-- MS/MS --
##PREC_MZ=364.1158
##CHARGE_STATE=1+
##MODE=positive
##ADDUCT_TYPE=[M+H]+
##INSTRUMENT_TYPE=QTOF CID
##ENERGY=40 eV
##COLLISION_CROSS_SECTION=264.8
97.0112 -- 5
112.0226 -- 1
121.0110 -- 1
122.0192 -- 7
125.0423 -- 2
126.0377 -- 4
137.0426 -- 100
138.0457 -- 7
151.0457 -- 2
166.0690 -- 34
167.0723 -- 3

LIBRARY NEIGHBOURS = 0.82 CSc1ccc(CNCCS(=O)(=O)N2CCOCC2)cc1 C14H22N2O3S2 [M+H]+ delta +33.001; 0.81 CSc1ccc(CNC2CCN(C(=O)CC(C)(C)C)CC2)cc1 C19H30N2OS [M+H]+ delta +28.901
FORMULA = C17H21N3O2S2
SMILES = CSc1ccc(CN(C)C(=O)CC(NC(N)=O)c2cccs2)cc1
